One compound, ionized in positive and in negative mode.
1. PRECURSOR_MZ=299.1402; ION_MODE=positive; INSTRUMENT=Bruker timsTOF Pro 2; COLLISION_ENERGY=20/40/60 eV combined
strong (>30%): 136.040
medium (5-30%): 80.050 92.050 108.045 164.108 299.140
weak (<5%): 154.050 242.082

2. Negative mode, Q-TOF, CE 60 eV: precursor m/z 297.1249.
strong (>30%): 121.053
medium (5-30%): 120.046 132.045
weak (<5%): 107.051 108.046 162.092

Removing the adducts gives 316.1435 from 299.1402 as [M+H-H2O]+; 316.1427 from 297.1249 as [M-H-H2O]-.
- Neutral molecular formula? C17H20N2O4
- Annotate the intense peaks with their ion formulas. from the [M+H-H2O]+ precursor, 136.040 C7H6NO2+; 108.045 C6H6NO+; 92.050 C6H6N+; 80.050 C5H6N+
- Deduced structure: CC(C)Oc1cncc(C(=O)N2CCOC(c3ccco3)C2)c1
